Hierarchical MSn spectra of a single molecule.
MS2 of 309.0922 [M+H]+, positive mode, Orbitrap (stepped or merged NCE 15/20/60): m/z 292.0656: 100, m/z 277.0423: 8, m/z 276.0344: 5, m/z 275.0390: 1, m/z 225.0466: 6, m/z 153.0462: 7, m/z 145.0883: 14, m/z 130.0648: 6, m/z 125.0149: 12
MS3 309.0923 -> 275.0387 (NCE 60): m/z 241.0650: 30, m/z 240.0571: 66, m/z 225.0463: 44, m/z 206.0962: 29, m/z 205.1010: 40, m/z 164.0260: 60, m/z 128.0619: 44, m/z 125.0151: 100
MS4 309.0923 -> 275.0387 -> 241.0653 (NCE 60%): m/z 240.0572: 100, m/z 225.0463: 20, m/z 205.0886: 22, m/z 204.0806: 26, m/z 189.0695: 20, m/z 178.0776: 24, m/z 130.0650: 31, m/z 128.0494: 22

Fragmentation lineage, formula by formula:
C16H19Cl2N2+ -(H6N2)-> C16H13Cl2+
- Neutral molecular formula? C16H18Cl2N2
- SMILES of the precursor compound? CC(N)(c1ccc(Cl)cc1)C(C)(N)c1ccc(Cl)cc1
